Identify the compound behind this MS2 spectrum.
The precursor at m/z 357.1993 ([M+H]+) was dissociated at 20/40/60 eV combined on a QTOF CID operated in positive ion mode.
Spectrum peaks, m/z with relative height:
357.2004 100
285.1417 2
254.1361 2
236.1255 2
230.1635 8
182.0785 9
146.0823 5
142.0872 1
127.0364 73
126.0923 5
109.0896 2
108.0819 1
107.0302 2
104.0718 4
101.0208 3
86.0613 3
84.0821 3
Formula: C18H26F2N2O3
Smiles: CN(C)C(=O)COCC1CN(Cc2ccc(F)cc2F)CC(C)(C)O1
